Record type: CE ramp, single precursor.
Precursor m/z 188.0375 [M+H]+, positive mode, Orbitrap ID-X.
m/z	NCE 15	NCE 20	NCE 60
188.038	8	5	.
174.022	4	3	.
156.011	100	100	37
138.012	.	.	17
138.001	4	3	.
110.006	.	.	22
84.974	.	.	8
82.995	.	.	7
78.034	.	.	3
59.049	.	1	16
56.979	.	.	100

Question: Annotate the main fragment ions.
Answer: 156.011 C6H6NO2S+; 110.006 C5H4NS+; 59.049 C3H7O+
Question: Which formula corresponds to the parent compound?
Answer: C7H9NO3S
Question: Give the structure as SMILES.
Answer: COC(C)c1nc(C(=O)O)cs1
Question: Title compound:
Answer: 2-(1-methoxyethyl)-1,3-thiazole-4-carboxylic acid
